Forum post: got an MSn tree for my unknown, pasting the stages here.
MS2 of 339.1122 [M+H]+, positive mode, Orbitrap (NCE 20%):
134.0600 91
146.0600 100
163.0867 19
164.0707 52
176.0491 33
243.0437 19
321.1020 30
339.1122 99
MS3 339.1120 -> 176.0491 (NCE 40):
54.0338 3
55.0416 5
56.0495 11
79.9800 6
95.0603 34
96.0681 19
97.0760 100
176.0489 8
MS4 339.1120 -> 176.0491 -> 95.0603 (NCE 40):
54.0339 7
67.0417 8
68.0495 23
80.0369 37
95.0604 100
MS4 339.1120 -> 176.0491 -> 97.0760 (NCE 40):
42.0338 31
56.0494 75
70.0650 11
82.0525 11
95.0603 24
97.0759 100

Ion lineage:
C14H19N4O4S+ -(C9H9NO2)-> C5H10N3O2S+ -(H3NO2S)-> C5H7N2+
C14H19N4O4S+ -(C9H9NO2)-> C5H10N3O2S+ -(HNO2S)-> C5H9N2+
What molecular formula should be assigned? C14H18N4O4S. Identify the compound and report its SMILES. Cc1cnn(C)c1S(=O)(=O)NCC(Cc1ccccn1)C(=O)O.
